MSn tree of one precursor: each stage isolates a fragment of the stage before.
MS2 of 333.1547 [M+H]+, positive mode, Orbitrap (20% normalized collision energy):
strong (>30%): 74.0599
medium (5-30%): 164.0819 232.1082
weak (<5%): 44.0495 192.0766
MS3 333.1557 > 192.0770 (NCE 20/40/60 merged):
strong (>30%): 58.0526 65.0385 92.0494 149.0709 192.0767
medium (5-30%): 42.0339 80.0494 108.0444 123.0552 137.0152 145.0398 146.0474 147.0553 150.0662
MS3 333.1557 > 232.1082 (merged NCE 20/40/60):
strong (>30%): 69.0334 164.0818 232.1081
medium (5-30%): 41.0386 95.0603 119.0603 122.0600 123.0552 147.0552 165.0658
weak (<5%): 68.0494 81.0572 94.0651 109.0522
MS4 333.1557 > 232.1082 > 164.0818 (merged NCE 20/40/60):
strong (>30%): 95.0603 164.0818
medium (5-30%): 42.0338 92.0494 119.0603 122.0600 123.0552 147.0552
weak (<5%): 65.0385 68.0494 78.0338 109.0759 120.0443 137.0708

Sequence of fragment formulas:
C16H21N4O4+ -(C7H11NO2)-> C9H10N3O2+
C16H21N4O4+ -(C4H7NO2)-> C12H14N3O2+ -(C4H4O)-> C8H10N3O+
formula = C16H20N4O4
smiles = COCC(N)C(=O)Nc1ccc(OCc2noc(C3CC3)n2)cc1
